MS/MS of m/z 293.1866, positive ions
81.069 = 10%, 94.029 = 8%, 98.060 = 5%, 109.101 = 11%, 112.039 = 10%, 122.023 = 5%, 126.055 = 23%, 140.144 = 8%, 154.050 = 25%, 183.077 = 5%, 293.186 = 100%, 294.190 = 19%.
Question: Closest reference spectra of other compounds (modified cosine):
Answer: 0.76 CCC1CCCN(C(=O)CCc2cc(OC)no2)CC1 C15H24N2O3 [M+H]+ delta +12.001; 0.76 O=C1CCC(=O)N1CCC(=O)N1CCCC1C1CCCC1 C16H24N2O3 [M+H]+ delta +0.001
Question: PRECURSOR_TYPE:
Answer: [M+H]+
Question: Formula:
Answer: C16H24N2O3
Question: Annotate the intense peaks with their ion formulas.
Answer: 154.050 C7H8NO3+; 126.055 C6H8NO2+; 109.101 C8H13+
Question: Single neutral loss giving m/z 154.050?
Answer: C9H17N
Question: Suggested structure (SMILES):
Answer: COc1cc(CCC(=O)N2CC(C)(C)C3CCCC32)on1
Question: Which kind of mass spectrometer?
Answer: Bruker timsTOF Pro 2
Question: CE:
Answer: stepped 20/40/60 eV
Question: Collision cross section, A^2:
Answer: 169.7
